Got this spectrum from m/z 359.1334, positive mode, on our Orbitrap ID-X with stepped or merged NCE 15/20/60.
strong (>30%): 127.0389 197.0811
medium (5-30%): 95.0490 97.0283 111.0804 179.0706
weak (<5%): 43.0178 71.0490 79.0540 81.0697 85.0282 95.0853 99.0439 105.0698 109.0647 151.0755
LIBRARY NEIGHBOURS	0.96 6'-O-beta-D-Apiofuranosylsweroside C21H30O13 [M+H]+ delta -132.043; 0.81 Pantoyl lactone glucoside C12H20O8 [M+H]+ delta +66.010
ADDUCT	[M+H]+
FORMULA	C16H22O9
FRAGMENTS	197.0811 C10H13O4+, 179.0706 C10H11O3+, 127.0389 C6H7O3+, 111.0804 C7H11O+, 99.0439 C5H7O2+, 97.0283 C5H5O2+, 95.0490 C6H7O+, 85.0282 C4H5O2+
CLASS	Carbohydrates and carbohydrate conjugates
GROUPS	lactone; alcohol; glycoside
SMILES	C1(OC2OC=C3C(=O)OCCC3C2C=C)OC(CO)C(O)C(O)C1O
NAME	Sweroside
